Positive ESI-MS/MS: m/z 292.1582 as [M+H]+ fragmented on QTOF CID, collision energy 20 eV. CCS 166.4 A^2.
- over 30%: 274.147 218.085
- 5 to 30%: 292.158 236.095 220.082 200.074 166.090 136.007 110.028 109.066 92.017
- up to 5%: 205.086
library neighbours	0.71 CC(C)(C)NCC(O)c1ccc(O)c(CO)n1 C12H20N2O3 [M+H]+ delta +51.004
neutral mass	291.1504
formula	C13H25NO4S
precursor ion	C13H26NO4S+
fragments	274.147 C13H24NO3S+, 236.095 C9H18NO4S+, 218.085 C9H16NO3S+, 166.090 C6H16NO2S+, 110.028 C2H8NO2S+
smiles	CC(C)(C)S(=O)(=O)CCNC(=O)C1(O)CCCCC1
